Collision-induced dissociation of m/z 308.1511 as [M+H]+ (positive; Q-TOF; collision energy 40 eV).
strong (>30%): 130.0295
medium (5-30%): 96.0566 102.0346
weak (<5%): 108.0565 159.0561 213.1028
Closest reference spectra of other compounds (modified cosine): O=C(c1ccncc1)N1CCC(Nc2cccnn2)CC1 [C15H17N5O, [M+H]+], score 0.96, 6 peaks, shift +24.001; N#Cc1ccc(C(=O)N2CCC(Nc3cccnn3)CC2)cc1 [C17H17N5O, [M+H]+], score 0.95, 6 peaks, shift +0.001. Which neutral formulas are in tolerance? C14H26FNOS2 (-0.5 ppm), C17H17N5O (+1.7 ppm), C10H22N5O4P (+9.4 ppm); 24 CHNOPSFCl formulas within 10 ppm. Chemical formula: C17H17N5O. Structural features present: amide; nitrile; benzene ring; piperidine. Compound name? 3-{4-[(pyridazin-3-yl)amino]piperidine-1-carbonyl}benzonitrile. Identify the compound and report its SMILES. N#Cc1cccc(C(=O)N2CCC(Nc3cccnn3)CC2)c1.
